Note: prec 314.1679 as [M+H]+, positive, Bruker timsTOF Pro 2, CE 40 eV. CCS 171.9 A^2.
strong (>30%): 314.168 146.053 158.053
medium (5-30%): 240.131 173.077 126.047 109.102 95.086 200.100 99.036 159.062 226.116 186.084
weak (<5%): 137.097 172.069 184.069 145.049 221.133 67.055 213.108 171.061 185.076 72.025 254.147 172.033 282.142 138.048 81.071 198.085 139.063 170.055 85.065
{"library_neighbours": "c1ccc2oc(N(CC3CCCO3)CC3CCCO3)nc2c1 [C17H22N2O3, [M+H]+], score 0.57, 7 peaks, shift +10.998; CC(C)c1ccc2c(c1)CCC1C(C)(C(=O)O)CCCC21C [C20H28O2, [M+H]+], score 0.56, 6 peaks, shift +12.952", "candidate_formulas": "C8H21F2N9S (-0.8 ppm), C15H21F2N3O2 (+1.4 ppm), C18H23N3S (-2.1 ppm), C10H24FN5O3S (+7.1 ppm), C13H20F5N3 (+9.2 ppm); 26 CHNOPSFCl formulas within 10 ppm", "formula": "C15H21F2N3O2", "smiles": "COC(=O)CC1CCC(C)(C)CN1c1cc(C(F)F)ncn1", "name": "methyl 2-{1-[6-(difluoromethyl)pyrimidin-4-yl]-5,5-dimethylpiperidin-2-yl}acetate"}
